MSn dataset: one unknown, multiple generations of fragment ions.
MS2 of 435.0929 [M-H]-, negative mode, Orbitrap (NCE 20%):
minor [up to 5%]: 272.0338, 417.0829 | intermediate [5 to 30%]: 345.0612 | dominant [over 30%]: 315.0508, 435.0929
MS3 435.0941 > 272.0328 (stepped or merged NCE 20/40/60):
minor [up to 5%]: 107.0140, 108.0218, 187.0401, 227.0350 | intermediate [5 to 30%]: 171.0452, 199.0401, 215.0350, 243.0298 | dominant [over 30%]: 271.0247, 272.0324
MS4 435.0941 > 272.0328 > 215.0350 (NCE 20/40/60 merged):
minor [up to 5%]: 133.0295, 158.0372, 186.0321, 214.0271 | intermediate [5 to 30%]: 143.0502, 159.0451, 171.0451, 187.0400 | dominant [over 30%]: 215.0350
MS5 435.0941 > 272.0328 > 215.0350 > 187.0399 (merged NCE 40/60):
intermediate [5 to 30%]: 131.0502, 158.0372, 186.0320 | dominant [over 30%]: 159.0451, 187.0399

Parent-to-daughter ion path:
C20H19O11- -(C6H11O5)-> C14H8O6- -(C2HO2)-> C12H7O4- -(CO)-> C11H7O3-
Assigned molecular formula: C20H20O11
What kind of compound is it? Organoheterocyclic compounds > Benzopyrans
Structural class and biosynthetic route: Shikimates and Phenylpropanoids > Xanthones
Which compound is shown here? 7-O-Methylmangiferin
Assigned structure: COc1cc2c(=O)c3c(O)c(C4OC(CO)C(O)C(O)C4O)c(O)cc3oc2cc1O
Which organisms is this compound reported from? Polygala sibirica, Polygala tenuifolia
